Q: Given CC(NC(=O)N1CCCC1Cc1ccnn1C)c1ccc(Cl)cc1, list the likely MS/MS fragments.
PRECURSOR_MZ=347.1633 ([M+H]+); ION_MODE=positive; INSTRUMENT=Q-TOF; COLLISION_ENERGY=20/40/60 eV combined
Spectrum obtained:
70.0658	651
97.0767	631
103.0546	364
139.0313	802
166.1344	291
192.1137	801
209.1401	1000
347.1638	533
